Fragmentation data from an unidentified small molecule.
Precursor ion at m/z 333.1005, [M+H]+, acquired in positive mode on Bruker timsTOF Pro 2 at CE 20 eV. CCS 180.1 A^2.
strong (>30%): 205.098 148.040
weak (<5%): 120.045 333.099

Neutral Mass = 332.0928
Precursor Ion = C17H18ClN2O3+
Fragments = 205.098 C11H13N2O2+, 148.040 C8H6NO2+
Formula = C17H17ClN2O3
Rdbe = 10
Groups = amide; benzene ring; aryl chloride
Smiles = CC(CNC(=O)c1ccc(C(N)=O)cc1)Oc1ccccc1Cl
Name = N1-[2-(2-chlorophenoxy)propyl]benzene-1,4-dicarboxamide
